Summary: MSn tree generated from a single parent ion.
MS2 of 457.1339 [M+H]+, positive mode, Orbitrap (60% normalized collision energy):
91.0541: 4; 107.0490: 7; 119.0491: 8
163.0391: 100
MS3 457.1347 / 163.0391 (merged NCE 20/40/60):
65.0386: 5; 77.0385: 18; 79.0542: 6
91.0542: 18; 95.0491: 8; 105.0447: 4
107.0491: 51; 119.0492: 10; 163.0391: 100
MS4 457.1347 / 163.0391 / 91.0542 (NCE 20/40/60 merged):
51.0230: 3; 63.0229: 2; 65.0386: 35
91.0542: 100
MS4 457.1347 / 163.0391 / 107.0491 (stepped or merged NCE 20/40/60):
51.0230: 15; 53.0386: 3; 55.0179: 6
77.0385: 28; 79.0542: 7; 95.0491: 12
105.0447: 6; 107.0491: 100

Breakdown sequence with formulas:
C20H25O12+, minus C11H18O9 gives C9H7O3+, minus C2O2 gives C7H7O+
Formula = C20H24O12
Smiles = O=c1ccc2ccc(OC3OC(COC4OCC(O)C(O)C4O)C(O)C(O)C3O)cc2o1
